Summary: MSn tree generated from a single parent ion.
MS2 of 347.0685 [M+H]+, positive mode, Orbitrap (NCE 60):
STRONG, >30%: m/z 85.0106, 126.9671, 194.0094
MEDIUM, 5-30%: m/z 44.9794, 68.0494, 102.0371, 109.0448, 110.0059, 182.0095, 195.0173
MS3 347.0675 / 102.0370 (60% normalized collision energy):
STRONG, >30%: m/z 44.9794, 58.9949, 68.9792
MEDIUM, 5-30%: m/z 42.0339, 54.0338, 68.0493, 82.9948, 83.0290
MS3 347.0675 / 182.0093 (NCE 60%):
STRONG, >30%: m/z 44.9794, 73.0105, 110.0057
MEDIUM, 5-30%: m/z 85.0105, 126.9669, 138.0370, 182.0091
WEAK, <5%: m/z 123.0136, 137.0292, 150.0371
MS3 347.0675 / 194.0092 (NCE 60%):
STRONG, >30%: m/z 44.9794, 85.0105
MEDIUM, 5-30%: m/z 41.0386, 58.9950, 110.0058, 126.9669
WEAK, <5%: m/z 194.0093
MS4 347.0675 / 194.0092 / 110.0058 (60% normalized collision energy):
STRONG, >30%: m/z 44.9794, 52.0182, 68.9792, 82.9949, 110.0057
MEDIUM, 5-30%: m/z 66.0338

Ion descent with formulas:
C17H16FN2OS2+, minus C9H8FNO gives C8H8NS2+
C17H16FN2OS2+, minus C8H8FNO gives C9H8NS2+, minus C4H4S gives C5H4NS+
Which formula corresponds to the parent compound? C17H15FN2OS2. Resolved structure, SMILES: Cc1nc(-c2cccs2)sc1CNC(=O)Cc1ccccc1F.
